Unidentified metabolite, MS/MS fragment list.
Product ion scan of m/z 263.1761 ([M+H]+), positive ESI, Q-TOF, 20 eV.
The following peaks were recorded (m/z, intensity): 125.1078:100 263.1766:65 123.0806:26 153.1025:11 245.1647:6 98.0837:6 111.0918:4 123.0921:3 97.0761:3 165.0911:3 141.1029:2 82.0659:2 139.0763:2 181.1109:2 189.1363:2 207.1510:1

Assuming [M+H]+, subtracting the adduct gives 263.1761 - 1.0073 = 262.1688 Da for the neutral.
Searched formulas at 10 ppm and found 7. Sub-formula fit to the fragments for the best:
C8H22N8S 0.0 ppm, 79%
C15H22N2O2 +2.7 ppm, 99%
C10H23ClN6 +5.9 ppm, 70%
C8H19FN8O +8.5 ppm, 97%
m/z 139.0763 fits C8H11O2+ from C15H22N2O2 but has no sub-formula in C8H19FN8O.
Chosen: C15H22N2O2. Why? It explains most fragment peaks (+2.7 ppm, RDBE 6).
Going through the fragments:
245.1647 C15H21N2O+, loss of water (H2O)
153.1025 C8H13N2O+, loss of C7H10O
125.1078 C7H13N2+, loss of C8H10O2
123.0921 C7H11N2+, loss of C8H12O2
123.0806 C8H11O+, loss of C7H12N2O
111.0918 C6H11N2+, loss of C9H12O2
98.0837 C5H10N2+, loss of C10H13O2
Annotation: O1CCN(CCCCC#N)C(c2ccc(CC)o2)C1, C15H22N2O2
